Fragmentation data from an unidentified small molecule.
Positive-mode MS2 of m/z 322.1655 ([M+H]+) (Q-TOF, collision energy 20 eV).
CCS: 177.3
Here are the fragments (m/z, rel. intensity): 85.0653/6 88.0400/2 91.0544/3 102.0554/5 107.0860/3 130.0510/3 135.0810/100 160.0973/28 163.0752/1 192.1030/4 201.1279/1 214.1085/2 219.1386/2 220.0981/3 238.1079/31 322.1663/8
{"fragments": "238.1079 C12H16NO4+; 192.1030 C11H14NO2+; 160.0973 C7H14NO3+; 135.0810 C9H11O+; 130.0510 C5H8NO3+; 107.0860 C8H11+; 102.0554 C4H8NO2+; 85.0653 C5H9O+", "formula": "C17H23NO5", "rdbe": "7", "groups": "carboxylic acid, amide, benzene ring", "smiles": "Cc1cccc(OC(C)C(=O)N(CC(=O)O)C2CCOCC2)c1"}
